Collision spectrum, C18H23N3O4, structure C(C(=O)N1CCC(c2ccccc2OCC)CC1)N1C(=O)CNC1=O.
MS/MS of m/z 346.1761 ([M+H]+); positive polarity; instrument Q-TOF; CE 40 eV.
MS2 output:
strong (>30%): 84.082 [C5H10N+] 85.041 [C3H5N2O+] 113.035 [C4H5N2O2+] 206.155 [C13H20NO+]
medium (5-30%): 133.065 [C9H9O+] 161.097 [C11H13O+] 178.123 [C11H16NO+] 285.160 [C17H21N2O2+]
weak (<5%): 105.071 [C8H9+] 107.050 [C7H7O+] 141.030 [C5H5N2O3+] 147.081 [C10H11O+] 154.062 [C6H8N3O2+] 167.082 [C8H11N2O2+] 177.115 [C11H15NO+] 189.128 [C13H17O+] 289.156 [C16H21N2O3+] 346.177 [C18H24N3O4+]
CCS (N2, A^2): 270.5
